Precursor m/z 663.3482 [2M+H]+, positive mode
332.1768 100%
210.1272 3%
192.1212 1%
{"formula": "C18H22FN3O2", "precursor_ion": "C36H45F2N6O4+", "rdbe": "9", "smiles": "C(CC(=O)N1CCC(O)(Cc2ccccc2F)CC1)c1cnc[nH]1", "instrument": "Bruker timsTOF Pro 2", "collision_energy": "20 eV", "ccs": "287.7"}
